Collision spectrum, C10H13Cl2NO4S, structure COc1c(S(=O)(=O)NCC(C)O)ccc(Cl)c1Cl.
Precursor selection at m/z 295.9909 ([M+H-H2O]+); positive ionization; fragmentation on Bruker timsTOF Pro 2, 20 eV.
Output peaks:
- ≤ 5 %: 110.999 [C6H4Cl+], 174.970 [C7H5Cl2O+], 190.966, 295.991 [C10H12Cl2NO3S+]
- 5–30 %: 192.963, 267.961 [C8H8Cl2NO3S+]
- > 30 %: 238.933 [C7H5Cl2O3S+]
Ion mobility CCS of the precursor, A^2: 152.6
